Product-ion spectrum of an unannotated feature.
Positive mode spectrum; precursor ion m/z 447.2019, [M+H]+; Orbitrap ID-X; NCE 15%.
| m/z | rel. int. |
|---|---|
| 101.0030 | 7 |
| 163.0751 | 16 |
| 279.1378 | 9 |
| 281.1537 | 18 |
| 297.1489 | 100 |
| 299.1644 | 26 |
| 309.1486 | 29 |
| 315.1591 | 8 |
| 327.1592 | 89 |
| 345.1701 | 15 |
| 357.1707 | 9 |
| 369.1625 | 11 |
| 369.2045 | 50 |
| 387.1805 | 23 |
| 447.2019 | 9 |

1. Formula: C24H30O8
2. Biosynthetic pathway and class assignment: Terpenoids; Diterpenoids; Colensane and Clerodane diterpenoids
3. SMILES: CC(=O)OCC12C(=O)CC(C)C3(CC(c4ccoc4)OC3OC(C)=O)C1CCCC21CO1
4. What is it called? Gnaphalidin
5. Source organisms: Teucrium gnaphalodes
